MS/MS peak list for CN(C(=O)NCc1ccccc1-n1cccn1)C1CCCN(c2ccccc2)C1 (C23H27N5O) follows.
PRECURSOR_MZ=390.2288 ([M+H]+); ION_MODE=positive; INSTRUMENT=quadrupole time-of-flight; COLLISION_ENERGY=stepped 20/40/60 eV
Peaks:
**Dominant** 160.1127 [C11H14N+] / 157.0766 [C10H9N2+] / 191.1550 [C12H19N2+]
**Intermediate** 390.2285 [C23H28N5O+] / 130.0658 [C9H8N+] / 132.0810 [C9H10N+] / 158.0969 [C11H12N+] / 200.0822 [C11H10N3O+] / 104.0497 [C7H6N+] / 117.0576 [C8H7N+]
**Minor** 217.1344 [C13H17N2O+] / 118.0647 [C8H8N+]
Ion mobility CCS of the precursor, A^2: 194.5
